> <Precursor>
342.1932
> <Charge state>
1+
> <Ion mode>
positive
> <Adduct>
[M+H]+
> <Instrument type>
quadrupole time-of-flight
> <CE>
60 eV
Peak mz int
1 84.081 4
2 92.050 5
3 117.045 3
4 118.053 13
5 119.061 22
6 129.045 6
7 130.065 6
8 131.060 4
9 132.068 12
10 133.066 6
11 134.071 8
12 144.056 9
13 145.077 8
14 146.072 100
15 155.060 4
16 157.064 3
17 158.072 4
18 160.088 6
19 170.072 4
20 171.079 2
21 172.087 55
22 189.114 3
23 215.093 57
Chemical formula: C18H23N5O2
functional_groups: amide, lactam, aniline nitrogen, benzene ring, imidazole
Identity: N-[1-(1H-1,3-benzodiazol-2-yl)azetidin-3-yl]-1-methyl-2-oxoazepane-3-carboxamide
Suggested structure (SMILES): CN1CCCCC(C(=O)NC2CN(c3nc4ccccc4[nH]3)C2)C1=O
